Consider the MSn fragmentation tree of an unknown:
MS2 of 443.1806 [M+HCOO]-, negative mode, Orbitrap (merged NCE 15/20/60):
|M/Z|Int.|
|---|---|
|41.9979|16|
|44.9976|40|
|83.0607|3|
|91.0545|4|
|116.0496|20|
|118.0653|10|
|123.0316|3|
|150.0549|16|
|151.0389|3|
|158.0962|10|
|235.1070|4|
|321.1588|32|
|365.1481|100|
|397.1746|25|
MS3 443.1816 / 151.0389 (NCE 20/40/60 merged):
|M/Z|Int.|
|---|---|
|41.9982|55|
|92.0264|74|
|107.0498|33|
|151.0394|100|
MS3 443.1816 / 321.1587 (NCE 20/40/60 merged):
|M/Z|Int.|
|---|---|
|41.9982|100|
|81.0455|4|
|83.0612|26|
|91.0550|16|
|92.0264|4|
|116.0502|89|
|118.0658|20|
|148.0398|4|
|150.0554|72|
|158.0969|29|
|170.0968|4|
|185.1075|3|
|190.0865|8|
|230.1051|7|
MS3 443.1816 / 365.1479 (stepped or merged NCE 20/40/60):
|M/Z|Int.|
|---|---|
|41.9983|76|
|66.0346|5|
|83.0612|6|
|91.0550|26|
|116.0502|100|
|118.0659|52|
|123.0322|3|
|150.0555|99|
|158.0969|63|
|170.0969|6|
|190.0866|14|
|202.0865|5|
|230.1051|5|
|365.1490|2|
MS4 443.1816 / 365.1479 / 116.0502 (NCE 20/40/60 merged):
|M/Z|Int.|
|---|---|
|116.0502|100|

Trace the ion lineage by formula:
C23H27N2O7-, minus C15H20N2O4 gives C8H7O3-
Which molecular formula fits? C22H26N2O5. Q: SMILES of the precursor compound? COC(=O)C(Cc1ccccc1)NC(=O)CCCNC(=O)c1cccc(OC)c1.
